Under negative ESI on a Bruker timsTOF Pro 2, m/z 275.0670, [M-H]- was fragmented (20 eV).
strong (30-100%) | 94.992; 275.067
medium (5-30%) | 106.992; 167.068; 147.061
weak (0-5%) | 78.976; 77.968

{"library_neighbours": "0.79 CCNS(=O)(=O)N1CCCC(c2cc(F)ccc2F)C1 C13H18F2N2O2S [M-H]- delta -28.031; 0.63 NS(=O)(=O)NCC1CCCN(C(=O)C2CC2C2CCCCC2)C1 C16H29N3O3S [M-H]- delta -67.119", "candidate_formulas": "C11H14F2N2O2S (-0.5 ppm), C13H18ClFOS (-3.0 ppm), C6H18ClN4O4P (-4.1 ppm), C14H8N6O (-6.1 ppm); 39 CHNOPSFCl formulas within 10 ppm", "formula": "C11H14F2N2O2S", "rdbe": "5", "smiles": "NS(=O)(=O)N1CCCC(c2cc(F)ccc2F)C1"}
